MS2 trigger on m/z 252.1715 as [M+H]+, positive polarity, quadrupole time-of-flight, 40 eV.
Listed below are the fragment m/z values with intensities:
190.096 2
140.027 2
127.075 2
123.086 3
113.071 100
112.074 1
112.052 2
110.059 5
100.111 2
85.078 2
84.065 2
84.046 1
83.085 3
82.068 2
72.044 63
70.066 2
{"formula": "C13H21N3O2", "name": "1-(3-ethyl-5-methyl-1,2-oxazol-4-yl)-3-(hex-5-en-3-yl)urea", "smiles": "C=CCC(CC)NC(=O)Nc1c(CC)noc1C"}
